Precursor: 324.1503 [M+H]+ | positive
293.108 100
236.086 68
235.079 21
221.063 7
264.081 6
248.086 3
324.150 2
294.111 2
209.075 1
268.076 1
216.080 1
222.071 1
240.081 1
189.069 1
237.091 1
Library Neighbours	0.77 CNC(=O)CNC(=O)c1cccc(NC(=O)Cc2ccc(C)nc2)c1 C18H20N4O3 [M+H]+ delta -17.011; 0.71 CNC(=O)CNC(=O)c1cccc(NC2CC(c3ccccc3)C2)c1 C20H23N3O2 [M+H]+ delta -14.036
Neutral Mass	323.1434
Formula	C19H18FN3O
Fragments	293.108 C18H14FN2O+; 264.081 C17H11FNO+; 248.086 C17H11FN+; 236.086 C16H11FN+; 235.079 C16H10FN+; 221.063 C15H8FN+
Class	Indoles
Groups	lactam; secondary amine; benzene ring; indole; aryl fluoride
Smiles	[nH]1c(-c2ccc(CNC)cc2)c2c3c(cc(F)cc13)C(=O)NCC2
Name	Rucaparib
Instrument	Orbitrap ID-X
Collision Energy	merged NCE 15/20/60
